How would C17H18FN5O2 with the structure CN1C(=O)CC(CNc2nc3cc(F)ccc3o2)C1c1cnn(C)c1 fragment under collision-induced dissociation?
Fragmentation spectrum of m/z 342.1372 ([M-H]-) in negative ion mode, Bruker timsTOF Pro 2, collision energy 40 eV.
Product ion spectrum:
126.0356 (2), 136.0198 (6), 150.0232 (100), 151.0310 (55), 342.1361 (7)
Collision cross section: 191.8
